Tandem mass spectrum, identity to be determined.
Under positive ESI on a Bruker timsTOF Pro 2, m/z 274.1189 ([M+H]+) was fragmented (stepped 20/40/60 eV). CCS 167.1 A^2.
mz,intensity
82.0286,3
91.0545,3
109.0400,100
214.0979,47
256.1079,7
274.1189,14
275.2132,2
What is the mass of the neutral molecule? 273.1113
Major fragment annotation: 256.1079 C14H14N3O2+, 214.0979 C12H12N3O+, 109.0400 C5H5N2O+
What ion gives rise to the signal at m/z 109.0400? C5H5N2O+
From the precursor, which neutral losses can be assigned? H2O (water) to 256.1079; C2H4O2 (acetic acid) to 214.0979
Fingerprint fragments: 91.0545 = benzyl/tropylium
Anyone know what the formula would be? C14H15N3O3
Substructures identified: carboxylic acid; amide; benzene ring; pyrazole
Structure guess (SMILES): Cn1cc(C(=O)Nc2ccc(CCC(=O)O)cc2)cn1
